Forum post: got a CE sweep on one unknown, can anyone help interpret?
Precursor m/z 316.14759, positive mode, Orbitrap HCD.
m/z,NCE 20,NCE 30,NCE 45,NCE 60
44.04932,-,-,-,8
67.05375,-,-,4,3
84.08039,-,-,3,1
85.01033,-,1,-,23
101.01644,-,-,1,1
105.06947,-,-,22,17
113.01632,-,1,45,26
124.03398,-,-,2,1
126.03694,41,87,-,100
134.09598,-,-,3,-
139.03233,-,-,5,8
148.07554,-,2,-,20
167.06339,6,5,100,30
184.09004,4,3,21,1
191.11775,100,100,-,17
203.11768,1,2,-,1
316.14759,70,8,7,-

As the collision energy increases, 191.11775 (C11H15N2O+) gives way to 126.03694 (C6H8NS+) as the dominant ion.
{"adduct": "[M+H]+", "formula": "C17H21N3OS", "smiles": "O=c1cccc2n1CC1CC2CN(Cc2sc(C)nc2C)C1"}
